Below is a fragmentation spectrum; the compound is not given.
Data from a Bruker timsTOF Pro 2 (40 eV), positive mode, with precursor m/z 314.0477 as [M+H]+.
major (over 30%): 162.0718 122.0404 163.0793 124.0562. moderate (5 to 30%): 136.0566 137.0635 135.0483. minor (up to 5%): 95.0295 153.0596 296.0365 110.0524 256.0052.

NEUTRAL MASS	313.0396
PRECURSOR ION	C11H12F4NO3S+
FRAGMENTS	163.0793 C10H10FN+; 162.0718 C10H9FN+; 122.0404 C7H5FN+
FORMULA	C11H11F4NO3S
RDBE	5
GROUPS	alcohol, aniline nitrogen, benzene ring, pyrrolidine, trifluoromethyl, aryl fluoride
SMILES	O=S(=O)(c1cc(F)ccc1N1CCC(O)C1)C(F)(F)F
